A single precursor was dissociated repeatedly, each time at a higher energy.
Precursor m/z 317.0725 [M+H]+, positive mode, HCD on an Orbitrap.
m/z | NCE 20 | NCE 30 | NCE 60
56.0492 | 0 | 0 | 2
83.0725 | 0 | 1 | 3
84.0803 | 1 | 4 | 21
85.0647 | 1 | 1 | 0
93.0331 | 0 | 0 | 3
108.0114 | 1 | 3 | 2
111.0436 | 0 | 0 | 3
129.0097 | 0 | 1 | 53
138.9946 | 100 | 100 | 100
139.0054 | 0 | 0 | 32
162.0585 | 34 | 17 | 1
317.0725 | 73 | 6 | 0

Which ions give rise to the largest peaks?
162.0585 C6H12NO2S+, 138.9946 C7H4ClO+, 84.0803 C5H10N+
From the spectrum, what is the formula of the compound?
C13H17ClN2O3S
Write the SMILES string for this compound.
c1c(Cl)cccc1C(=O)NC1CCCN(S(C)(=O)=O)C1
